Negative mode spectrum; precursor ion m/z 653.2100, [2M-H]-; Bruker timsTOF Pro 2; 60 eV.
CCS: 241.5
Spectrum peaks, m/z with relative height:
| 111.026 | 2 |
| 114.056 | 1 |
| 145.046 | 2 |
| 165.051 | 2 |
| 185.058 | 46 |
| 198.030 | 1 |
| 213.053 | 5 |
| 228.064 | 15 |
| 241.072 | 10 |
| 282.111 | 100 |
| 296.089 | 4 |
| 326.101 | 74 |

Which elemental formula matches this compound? C16H16F3NO3. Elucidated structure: O=C(O)C1CCN(C(=O)C2CC2c2ccc(C(F)(F)F)cc2)C1. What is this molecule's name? 1-{2-[4-(trifluoromethyl)phenyl]cyclopropanecarbonyl}pyrrolidine-3-carboxylic acid.
